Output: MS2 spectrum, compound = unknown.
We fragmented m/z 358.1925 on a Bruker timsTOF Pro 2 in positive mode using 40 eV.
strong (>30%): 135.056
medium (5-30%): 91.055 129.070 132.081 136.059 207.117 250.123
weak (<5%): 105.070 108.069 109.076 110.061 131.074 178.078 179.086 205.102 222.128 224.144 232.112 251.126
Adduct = [M+H]+
Formula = C23H23N3O
Smiles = Cc1cc(NC(=O)N2CCc3ccccc3C2Cc2ccccc2)ccn1
